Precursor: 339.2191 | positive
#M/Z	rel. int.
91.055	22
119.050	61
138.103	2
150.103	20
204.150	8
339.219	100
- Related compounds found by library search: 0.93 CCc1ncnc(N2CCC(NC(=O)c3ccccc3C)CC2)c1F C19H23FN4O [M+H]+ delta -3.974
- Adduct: [M+H]+
- Neutral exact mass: 338.2107
- Proposed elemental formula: C20H26N4O
- Main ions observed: 150.103 C8H12N3+, 119.050 C8H7O+, 91.055 C7H7+
- Sum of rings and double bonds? 10
- Candidate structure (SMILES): Cc1ccccc1C(=O)NC1CCN(c2ccnc(C(C)C)n2)CC1
- Which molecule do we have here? 2-methyl-N-{1-[2-(propan-2-yl)pyrimidin-4-yl]piperidin-4-yl}benzamide
- MS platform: Bruker timsTOF Pro 2
- CE: 20/40/60 eV combined
- Collision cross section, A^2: 191.0
